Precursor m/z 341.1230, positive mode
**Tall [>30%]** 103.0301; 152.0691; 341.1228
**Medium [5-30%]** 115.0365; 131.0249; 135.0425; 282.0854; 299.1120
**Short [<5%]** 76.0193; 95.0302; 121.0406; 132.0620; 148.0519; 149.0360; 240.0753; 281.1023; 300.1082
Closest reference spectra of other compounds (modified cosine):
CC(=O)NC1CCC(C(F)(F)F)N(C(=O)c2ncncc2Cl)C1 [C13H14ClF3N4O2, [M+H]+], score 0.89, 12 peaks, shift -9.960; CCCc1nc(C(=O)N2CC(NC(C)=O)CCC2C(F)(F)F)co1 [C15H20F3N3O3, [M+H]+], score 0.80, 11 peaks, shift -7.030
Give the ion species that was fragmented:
[M+H]+
Exact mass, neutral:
340.1147
Candidate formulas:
C15H15F3N4O2 (+3.0 ppm), C10H22ClN6O3P (-6.6 ppm), C20H15F3N2 (-8.8 ppm); 74 CHNOPSFCl formulas within 10 ppm
Which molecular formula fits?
C15H15F3N4O2
Annotated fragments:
299.1120 C13H14F3N4O+; 282.0854 C13H11F3N3O+; 152.0691 C6H9F3N+; 135.0425 C6H6F3+
Key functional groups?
amide, nitrile, pyridine, piperidine, trifluoromethyl
What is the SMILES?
CC(=O)NC1CCC(C(F)(F)F)N(C(=O)c2ccc(C#N)cn2)C1
Instrument:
Bruker timsTOF Pro 2
Energy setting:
stepped 20/40/60 eV
CCS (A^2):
172.3
